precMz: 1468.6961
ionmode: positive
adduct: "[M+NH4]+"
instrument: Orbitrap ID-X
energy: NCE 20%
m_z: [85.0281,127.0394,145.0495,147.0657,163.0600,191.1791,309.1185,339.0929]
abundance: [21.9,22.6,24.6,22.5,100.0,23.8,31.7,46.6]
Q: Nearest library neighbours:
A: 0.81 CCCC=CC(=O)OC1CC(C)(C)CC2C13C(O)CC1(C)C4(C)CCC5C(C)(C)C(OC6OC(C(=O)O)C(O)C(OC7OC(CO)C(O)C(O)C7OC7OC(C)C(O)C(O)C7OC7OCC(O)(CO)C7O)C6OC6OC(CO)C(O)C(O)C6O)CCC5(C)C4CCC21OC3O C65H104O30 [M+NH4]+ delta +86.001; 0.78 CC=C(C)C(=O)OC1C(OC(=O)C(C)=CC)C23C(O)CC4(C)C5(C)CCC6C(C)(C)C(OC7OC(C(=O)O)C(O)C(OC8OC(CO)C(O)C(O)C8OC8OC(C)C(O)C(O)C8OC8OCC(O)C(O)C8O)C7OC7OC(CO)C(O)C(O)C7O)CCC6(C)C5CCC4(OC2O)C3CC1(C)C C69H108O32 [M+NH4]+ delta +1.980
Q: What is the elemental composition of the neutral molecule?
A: C68H106O33
Q: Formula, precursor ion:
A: C68H110NO33+
Q: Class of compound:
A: Terpene glycosides
Q: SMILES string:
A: CC=C(C)C(=O)OC1C(OC(C)=O)C23C(O)OC4(CCC5C6(C)CCC(OC7OC(C(=O)O)C(O)C(OC8OC(CO)C(O)C(O)C8OC8OC(C)C(O)C(O)C8OC8OCC(O)C(O)C8O)C7OC7OC(CO)C(O)C(O)C7O)C(C)(C)C6CCC5(C)C4(C)CC2OC(C)=O)C3CC1(C)C
